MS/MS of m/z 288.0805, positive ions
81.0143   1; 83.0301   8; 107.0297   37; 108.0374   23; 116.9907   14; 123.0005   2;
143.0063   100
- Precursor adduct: [M+H]+
- Molecular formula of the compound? C13H15ClFNO3
- Top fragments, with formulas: 143.0063 C7H5ClF+; 108.0374 C7H5F+; 107.0297 C7H4F+
- Substructures: ester; methoxy; tertiary amine; benzene ring; morpholine; aryl fluoride; aryl chloride
- Top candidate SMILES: c1(CN2CCOC(C(=O)OC)C2)cc(F)ccc1Cl
- Instrument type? Bruker timsTOF Pro 2
- CE: 60 eV
- CCS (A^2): 161.2
